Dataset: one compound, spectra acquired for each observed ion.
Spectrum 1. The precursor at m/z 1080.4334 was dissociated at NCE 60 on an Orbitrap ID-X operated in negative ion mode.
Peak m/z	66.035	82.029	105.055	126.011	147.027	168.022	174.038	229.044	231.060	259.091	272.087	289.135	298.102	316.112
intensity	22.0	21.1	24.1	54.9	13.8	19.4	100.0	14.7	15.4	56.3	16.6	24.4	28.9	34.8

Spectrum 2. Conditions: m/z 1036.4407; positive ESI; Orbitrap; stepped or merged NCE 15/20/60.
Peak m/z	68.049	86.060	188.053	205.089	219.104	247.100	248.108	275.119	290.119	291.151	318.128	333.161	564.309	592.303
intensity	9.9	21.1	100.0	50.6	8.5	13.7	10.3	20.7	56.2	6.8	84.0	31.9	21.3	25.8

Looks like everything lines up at 1035.4352 from 1080.4334 as [M+HCOO]-, 1035.4334 from 1036.4407 as [M+H]+ neutral.
Provide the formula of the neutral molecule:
C55H66ClN7O9S
Label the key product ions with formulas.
from the [M+H]+ precursor, 188.053 C11H10NS+; 86.060 C4H8NO+; 68.049 C4H6N+
Propose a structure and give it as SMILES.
CC(=O)N1c2ccc(-c3ccc(C(=O)NCCOCCOCCOCC(=O)NC(C(=O)N4CC(O)CC4C(=O)NCc4ccc(-c5scnc5C)cc4)C(C)(C)C)cc3)cc2C(Nc2ccc(Cl)cc2)CC1C
Best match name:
MZP-54
